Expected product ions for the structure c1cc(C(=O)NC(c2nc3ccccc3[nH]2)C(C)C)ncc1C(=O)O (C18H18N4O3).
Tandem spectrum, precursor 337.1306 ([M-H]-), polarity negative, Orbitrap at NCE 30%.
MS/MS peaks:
strong, > 30 %: [121.040 171.092 293.140]
medium, 5–30 %: [41.998 117.045 186.103 189.102 214.098]
